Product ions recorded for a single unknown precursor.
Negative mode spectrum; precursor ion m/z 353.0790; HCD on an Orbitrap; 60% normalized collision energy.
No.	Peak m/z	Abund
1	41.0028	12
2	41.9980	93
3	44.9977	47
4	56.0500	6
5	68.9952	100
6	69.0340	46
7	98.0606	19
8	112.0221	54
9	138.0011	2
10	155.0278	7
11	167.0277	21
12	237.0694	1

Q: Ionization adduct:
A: [M+HCOO]-
Q: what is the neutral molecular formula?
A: C12H15F3N2O2S
Q: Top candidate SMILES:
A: Cc1cscc1NC(=O)N1CCC(O)(C(F)(F)F)CC1
